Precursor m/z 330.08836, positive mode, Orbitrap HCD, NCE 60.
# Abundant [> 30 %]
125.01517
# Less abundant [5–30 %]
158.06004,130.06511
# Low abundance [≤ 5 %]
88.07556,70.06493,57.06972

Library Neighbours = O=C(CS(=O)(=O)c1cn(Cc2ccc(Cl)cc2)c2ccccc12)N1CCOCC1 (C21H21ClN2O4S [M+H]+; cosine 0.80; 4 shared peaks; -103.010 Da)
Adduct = [M+H]+
Formula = C18H16ClNO3
Diagnostic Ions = 125.01517 = chlorobenzyl
Groups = lactam; ketone; alcohol; benzene ring; aryl chloride
Smiles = CC(=O)CC1(O)C(=O)N(Cc2ccccc2Cl)c2ccccc21
